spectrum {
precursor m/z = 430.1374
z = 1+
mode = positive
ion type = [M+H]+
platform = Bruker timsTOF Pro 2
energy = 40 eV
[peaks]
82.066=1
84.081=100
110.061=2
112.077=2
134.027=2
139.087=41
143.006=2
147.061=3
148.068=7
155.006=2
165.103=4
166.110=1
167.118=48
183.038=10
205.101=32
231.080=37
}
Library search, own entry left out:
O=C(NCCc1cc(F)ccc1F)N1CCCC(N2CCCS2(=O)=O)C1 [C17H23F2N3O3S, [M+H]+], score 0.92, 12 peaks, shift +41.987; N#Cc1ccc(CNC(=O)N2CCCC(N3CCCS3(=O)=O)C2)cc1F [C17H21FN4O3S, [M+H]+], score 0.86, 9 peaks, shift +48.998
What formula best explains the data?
C19H25ClFN3O3S
Main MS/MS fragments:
205.101 C8H17N2O2S+; 183.038 C10H9ClF+; 167.118 C9H15N2O+; 165.103 C9H13N2O+; 148.068 C10H9F+; 147.061 C10H8F+; 139.087 C7H11N2O+; 84.081 C5H10N+
Can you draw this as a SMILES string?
O=C(NCC1(c2ccc(F)cc2Cl)CC1)N1CCCC(N2CCCS2(=O)=O)C1
